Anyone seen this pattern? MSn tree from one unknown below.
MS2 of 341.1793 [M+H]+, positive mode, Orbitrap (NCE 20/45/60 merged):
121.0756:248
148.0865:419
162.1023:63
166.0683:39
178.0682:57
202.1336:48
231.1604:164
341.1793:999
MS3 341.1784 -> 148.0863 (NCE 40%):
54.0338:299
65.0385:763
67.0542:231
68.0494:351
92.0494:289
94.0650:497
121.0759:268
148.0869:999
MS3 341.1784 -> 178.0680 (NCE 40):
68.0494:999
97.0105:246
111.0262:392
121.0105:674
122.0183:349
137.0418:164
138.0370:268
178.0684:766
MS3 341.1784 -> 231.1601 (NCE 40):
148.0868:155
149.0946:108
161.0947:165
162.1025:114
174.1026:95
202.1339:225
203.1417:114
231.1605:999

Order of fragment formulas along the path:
C19H25N4S+ -(C11H15NS)-> C8H10N3+
C19H25N4S+ -(C9H13N3)-> C10H12NS+
C19H25N4S+ -(C6H6S)-> C13H19N4+
From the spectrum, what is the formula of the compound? C19H24N4S. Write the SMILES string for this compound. c1nc(C2CC2)cc(N2CCC(N3CCc4sccc4C3)CC2)n1.
